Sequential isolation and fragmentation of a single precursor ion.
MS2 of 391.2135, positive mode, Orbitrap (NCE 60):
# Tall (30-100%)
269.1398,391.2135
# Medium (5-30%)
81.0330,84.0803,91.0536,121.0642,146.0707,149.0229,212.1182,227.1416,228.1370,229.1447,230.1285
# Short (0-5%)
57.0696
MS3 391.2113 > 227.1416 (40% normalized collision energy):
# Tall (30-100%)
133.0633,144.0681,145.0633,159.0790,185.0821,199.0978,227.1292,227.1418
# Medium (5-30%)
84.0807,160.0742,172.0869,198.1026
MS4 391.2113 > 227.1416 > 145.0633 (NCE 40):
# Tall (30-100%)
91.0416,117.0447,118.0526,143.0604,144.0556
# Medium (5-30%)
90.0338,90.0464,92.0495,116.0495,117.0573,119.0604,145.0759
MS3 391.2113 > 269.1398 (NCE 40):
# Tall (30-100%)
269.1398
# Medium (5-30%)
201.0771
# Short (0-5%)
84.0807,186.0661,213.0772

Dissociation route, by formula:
C23H27N4O2+ -(C8H10O)-> C15H17N4O+
Adduct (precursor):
[M+H]+
Provide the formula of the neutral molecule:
C23H26N4O2
Putative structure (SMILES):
c1cc(CCC(=O)Nc2ccc3ncnc(N4CCCCC4)c3c2)ccc1OC
Name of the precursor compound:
3-(4-METHOXYPHENYL)-N-[4-(PIPERIDIN-1-YL)QUINAZOLIN-6-YL]PROPANAMIDE
